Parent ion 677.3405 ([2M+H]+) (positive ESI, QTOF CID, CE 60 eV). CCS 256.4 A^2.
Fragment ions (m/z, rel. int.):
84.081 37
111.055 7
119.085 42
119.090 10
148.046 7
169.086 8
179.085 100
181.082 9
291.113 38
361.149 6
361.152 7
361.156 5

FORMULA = C17H26N2O3S
FRAGMENTS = 179.085 C6H15N2O2S+, 119.085 C9H11+, 84.081 C5H10N+
DIAGNOSTIC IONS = 84.081 = tetrahydropyridinium (piperidine type)
GROUPS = amide, sulfonamide, benzene ring, piperidine
SMILES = CNS(=O)(=O)C1CCCN(C(=O)CCc2ccc(C)cc2C)C1
